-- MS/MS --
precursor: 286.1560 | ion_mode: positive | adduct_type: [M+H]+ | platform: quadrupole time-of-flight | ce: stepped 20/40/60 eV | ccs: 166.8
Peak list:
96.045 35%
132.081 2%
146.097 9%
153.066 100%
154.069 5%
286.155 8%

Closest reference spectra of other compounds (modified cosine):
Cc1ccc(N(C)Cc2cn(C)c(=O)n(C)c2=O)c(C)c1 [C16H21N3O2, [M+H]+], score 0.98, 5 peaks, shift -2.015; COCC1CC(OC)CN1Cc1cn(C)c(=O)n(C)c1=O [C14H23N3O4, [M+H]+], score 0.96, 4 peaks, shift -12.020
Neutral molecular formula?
C16H19N3O2
Top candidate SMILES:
C(c1cn(C)c(=O)n(C)c1=O)N1CC(C)c2ccccc21
